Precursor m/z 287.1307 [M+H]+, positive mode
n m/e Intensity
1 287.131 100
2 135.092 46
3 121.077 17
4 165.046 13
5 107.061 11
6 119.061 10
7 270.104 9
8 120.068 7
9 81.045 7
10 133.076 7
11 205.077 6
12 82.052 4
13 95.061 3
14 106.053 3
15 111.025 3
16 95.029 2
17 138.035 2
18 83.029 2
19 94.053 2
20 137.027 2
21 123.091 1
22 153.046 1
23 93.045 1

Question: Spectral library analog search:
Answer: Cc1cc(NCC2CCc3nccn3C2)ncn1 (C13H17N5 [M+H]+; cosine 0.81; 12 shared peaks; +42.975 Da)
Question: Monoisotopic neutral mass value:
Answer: 286.1230
Question: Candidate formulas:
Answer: C15H15FN4O (+1.5 ppm), C13H20FN2O2P (-4.3 ppm), C10H21F2N2O3P (-8.3 ppm); 30 CHNOPSFCl formulas within 10 ppm
Question: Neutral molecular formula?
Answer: C15H15FN4O
Question: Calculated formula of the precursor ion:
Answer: C15H16FN4O+
Question: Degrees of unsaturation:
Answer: 10
Question: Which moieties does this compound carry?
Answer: benzene ring; imidazole; aryl fluoride
Question: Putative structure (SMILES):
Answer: Fc1ccc2oc(NCC3CCc4nccn4C3)nc2c1
Question: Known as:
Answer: 5-fluoro-N-({5H,6H,7H,8H-imidazo[1,2-a]pyridin-6-yl}methyl)-1,3-benzoxazol-2-amine
Question: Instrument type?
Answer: Bruker timsTOF Pro 2
Question: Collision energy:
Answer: 20/40/60 eV combined
Question: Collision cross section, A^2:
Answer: 165.9
